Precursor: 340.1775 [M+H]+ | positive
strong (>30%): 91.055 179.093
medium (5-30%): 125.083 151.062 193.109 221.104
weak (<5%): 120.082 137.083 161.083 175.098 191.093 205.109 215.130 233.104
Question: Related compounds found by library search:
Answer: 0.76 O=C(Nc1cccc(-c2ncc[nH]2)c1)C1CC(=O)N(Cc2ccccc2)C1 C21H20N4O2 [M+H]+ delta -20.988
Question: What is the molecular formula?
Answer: C18H21N5O2
Question: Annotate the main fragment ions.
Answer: 233.104 C11H13N4O2+; 221.104 C10H13N4O2+; 205.109 C10H13N4O+; 193.109 C9H13N4O+; 179.093 C8H11N4O+; 151.062 C6H7N4O+; 125.083 C5H9N4+; 91.055 C7H7+
Question: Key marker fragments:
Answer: 91.055 = benzyl/tropylium
Question: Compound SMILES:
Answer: O=C(Nc1nncn1C1CC1)C1CCC(=O)N(Cc2ccccc2)C1
Question: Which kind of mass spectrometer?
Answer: Bruker timsTOF Pro 2
Question: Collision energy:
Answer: 40 eV
Question: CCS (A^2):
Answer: 170.1
